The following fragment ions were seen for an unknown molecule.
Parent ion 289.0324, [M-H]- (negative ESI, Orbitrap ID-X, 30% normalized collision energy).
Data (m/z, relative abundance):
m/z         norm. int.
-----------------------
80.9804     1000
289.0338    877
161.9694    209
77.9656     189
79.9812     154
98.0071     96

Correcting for [M-H]-, the parent compound comes out at 289.0324 + 1.0073 = 290.0397 Da.
My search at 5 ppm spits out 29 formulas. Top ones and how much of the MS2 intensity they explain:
C8H8F2N6O2S -0.3 ppm, 87%
C10H14N2O4S2 +0.6 ppm, 100%
C9H12FN4O2PS -2.0 ppm, 100%
Result: C10H14N2O4S2 (+0.6 ppm, RDBE 5). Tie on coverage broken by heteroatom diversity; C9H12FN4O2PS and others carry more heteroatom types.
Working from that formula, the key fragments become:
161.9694 C4H4NO2S2-, loss of C6H9NO2
98.0071 C4H4NS-, loss of C6H9NO4S
80.9804 C4HS-, loss of C6H12N2O4S
79.9812 H2NO2S-, loss of C10H11NO2S
77.9656 NO2S-, loss of C10H13NO2S
Substructures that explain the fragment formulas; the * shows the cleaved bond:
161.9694 *c1csc(S(N)(=O)=O)c1
80.9804 *c1csc(*)c1
79.9812 *S(N)(=O)=O
77.9656 *S(N)(=O)=O
All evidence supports C10H14N2O4S2 with the connectivity CC1(NC(=O)c2csc(S(N)(=O)=O)c2)CCOC1.
